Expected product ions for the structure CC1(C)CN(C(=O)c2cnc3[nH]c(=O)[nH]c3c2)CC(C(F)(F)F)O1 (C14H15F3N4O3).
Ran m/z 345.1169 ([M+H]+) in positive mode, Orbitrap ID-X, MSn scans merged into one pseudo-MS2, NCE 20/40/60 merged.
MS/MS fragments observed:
# abundant (>30%)
79.0289	136.0504 [C6H6N3O+]	148.0504	152.0453	162.0297 [C7H4N3O2+]	164.0454 [C7H6N3O2+]	345.1167 [C14H16F3N4O3+]
# less abundant (5-30%)
51.0229 [C4H3+]	52.0181 [C3H2N+]	66.0337 [C4H4N+]	68.0130 [C3H2NO+]	70.0286 [C3H4NO+]	78.0337 [C5H4N+]	80.0130	93.0446	106.0399 [C5H4N3+]	107.0239	122.0348	190.0975	191.0566 [C8H7N4O2+]
